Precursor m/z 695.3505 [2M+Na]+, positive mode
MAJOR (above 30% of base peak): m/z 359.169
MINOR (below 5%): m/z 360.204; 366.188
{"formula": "C16H24N4O4", "instrument": "Bruker timsTOF Pro 2", "collision_energy": "40 eV", "ccs": "250.2"}
